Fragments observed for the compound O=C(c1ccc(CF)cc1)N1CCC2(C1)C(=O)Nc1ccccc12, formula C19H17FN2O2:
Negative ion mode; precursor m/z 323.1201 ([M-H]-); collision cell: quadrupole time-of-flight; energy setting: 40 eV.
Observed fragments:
STRONG [over 30%] | 158.0620
MEDIUM [5 to 30%] | 132.0452 [C8H6NO-]; 170.0589
